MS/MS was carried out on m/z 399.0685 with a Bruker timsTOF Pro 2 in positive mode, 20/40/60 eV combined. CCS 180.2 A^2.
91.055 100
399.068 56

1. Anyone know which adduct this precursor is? [M+H]+
2. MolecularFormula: C19H15ClN4O2S
3. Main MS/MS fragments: 91.055 C7H7+
4. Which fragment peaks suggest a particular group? 91.055 = benzyl/tropylium
5. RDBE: 14
6. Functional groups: sulfonamide; benzene ring; aryl chloride
7. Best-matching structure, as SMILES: O=S(=O)(Nc1nncn1Cc1ccccc1)c1ccc(Cl)c2ccccc12
